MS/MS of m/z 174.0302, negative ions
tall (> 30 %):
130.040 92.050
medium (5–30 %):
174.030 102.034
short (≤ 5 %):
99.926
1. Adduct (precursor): [M-H]-
2. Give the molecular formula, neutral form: C8H5N3O2
3. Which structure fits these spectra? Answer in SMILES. O=C(O)c1nnc2ccccc2n1
4. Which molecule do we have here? 1,2,4-Benzotriazine-3-carboxylic acid
5. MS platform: Orbitrap ID-X, MSn scans merged into one pseudo-MS2
6. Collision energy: stepped or merged NCE 15/20/40/60
